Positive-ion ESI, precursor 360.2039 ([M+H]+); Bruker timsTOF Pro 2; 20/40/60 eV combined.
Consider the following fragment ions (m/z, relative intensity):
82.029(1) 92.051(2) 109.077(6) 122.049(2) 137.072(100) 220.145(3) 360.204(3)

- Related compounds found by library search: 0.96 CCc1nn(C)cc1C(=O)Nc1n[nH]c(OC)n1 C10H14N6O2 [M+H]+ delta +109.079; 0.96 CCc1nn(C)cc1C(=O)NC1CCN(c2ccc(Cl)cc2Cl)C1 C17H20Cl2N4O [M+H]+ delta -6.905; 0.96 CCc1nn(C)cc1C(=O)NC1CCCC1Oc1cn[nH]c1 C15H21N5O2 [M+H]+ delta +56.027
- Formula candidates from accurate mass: C10H27ClFN9O2 (+1.7 ppm), C18H25N5O3 (+2.5 ppm), C18H28ClF2N3 (+7.4 ppm), C11H30N5O6P (+9.1 ppm), C18H30FNO3S (+10.0 ppm); 39 CHNOPSFCl formulas within 10 ppm
- Determine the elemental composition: C18H25N5O3
- Molecular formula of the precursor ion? C18H26N5O3+
- What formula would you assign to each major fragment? 220.145 C12H18N3O+, 137.072 C7H9N2O+, 109.077 C6H9N2+
- Predicted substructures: amide; piperidine; pyrazole
- Which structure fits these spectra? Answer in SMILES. c1(C2CCCO2)nnc(C2CCCCN2C(=O)c2cn(C)nc2CC)o1
